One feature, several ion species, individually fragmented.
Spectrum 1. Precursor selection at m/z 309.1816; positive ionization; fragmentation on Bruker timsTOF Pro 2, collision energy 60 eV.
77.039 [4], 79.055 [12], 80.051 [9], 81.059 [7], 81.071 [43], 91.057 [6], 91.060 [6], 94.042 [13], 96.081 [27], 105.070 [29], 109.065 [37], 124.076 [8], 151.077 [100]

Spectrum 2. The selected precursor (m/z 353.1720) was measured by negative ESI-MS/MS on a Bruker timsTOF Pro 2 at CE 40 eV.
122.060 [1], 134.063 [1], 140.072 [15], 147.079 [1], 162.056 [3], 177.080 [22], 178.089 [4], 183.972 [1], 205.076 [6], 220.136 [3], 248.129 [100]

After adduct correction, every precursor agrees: 308.1743 from 309.1816 as [M+H]+; 308.1738 from 353.1720 as [M+HCOO]-.
Which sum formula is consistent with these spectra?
C16H24N2O4
Fragment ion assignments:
from the [M+HCOO]- precursor, 248.129 C14H18NO3-, 220.136 C13H18NO2-, 178.089 C10H12NO2-, 177.080 C10H11NO2-, 140.072 C7H10NO2-
Tentative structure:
Cc1oc(C(C)C)cc1C(=O)N1CCCC(O)(CC(N)=O)C1
